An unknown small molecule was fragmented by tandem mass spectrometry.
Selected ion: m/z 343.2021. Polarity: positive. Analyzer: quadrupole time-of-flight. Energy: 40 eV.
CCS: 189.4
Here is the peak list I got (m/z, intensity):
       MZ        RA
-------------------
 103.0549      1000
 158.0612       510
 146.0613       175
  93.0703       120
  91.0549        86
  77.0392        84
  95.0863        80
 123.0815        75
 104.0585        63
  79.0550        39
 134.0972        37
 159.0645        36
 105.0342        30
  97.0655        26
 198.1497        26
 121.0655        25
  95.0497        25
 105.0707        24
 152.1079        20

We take [M+H]+, so the intact neutral weighs 343.2021 - 1.0073 = 342.1948 Da.
Formula: C20H26N2O3, +1.4 ppm, RDBE 9 (one of 39 candidates at 10 ppm).
Taking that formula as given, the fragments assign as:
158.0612 C10H8NO+, loss of C10H19NO2
146.0613 C9H8NO+, loss of C11H19NO2
103.0549 C8H7+, loss of C12H20N2O3
93.0703 C7H9+, loss of C13H18N2O3
91.0549 C7H7+, loss of C13H20N2O3
Substructures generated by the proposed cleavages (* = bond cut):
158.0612 *Cc1ncc(-c2ccccc2)o1
146.0613 *c1ncc(-c2ccccc2)o1
Best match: CCOC1CC(NCc2ncc(-c3ccccc3)o2)C12CCOCC2 [C20H26N2O3]
